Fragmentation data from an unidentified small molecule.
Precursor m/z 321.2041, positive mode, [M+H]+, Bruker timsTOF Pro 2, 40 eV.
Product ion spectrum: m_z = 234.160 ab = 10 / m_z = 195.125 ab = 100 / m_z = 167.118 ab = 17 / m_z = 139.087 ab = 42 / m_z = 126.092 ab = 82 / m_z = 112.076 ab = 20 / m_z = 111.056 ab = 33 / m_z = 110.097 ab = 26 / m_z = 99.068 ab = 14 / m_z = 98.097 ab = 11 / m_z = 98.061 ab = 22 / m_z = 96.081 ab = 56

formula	C15H24N6O2
smiles	CN(CCC#N)C(=O)CCN1CCCC(O)(Cn2ccnn2)C1
name	N-(2-cyanoethyl)-3-{3-hydroxy-3-[(1H-1,2,3-triazol-1-yl)methyl]piperidin-1-yl}-N-methylpropanamide
